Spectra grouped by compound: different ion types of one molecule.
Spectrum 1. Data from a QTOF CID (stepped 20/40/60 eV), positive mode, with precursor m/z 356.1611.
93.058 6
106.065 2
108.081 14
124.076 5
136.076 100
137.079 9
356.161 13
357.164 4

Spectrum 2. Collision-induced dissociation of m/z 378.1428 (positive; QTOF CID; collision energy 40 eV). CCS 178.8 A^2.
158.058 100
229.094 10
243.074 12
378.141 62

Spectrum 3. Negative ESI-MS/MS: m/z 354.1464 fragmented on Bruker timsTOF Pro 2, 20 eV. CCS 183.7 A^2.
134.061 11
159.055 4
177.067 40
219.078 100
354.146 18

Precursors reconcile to 355.1538 from 356.1611 as [M+H]+, 355.1536 from 378.1428 as [M+Na]+, 355.1537 from 354.1464 as [M-H]-.
formula	C19H21N3O4
fragments	from the [M+Na]+ precursor, 243.074 C11H12N2NaO3+, 229.094 C11H14N2NaO2+, 158.058 C8H9NNaO+
smiles	CC(=O)N1CC(C(=O)NCc2c(C)cc(C)[nH]c2=O)Oc2ccccc21
name	4-acetyl-N-[(4,6-dimethyl-2-oxo-1,2-dihydropyridin-3-yl)methyl]-3,4-dihydro-2H-1,4-benzoxazine-2-carboxamide
